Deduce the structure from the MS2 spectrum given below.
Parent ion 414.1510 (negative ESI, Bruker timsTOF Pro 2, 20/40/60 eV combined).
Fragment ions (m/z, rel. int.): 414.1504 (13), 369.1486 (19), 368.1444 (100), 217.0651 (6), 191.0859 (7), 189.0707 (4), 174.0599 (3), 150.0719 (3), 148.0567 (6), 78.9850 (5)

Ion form [M+HCOO]-; neutral M computed as 414.1510 - 44.9982 = 369.1528.
10 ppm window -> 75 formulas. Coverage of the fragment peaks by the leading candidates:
C15H18F3N7O +0.8 ppm, 100%
C17H24FN3O3S +1.5 ppm, 97%
C12H19F4N7O2 -2.3 ppm, 100%
C13H23N9S2 +2.7 ppm, 100%
C22H21F2NO2 -3.4 ppm, 100%
Coverage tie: C17H24FN3O3S and C13H23N9S2. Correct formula C17H24FN3O3S, mass error +1.5 ppm, RDBE 7.
Proposed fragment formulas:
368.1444 C17H23FN3O3S-, loss of formic acid from the adduct (CH2O2)
217.0651 C8H13N2O3S-, loss of C10H12FNO2
191.0859 C7H15N2O2S-, loss of C11H10FNO3
148.0567 C9H7FN-, loss of C9H18N2O5S
78.9850 CH3O2S-, loss of C17H22FN3O3
Note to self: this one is O=S(C)(=O)N1CCC(CNC(=O)N2CCc3cc(F)ccc3C2)CC1, C17H24FN3O3S.
